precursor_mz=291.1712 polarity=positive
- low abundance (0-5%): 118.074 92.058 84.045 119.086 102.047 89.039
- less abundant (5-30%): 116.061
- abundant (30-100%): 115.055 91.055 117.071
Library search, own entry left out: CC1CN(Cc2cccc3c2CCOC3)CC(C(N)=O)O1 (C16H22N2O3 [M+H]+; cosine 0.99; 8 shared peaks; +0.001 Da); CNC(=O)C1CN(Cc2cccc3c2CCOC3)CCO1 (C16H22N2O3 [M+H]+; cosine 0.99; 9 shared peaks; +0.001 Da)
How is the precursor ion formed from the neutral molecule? [M+H]+
Neutral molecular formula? C16H22N2O3
Write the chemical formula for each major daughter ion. 117.071 C9H9+, 115.055 C9H7+, 91.055 C7H7+
Key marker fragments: 91.055 = benzyl/tropylium
Deduced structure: NC(=O)CC1CN(Cc2cccc3c2CCOC3)CCO1
Instrument: Bruker timsTOF Pro 2
Which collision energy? 60 eV
Collision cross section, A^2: 169.8
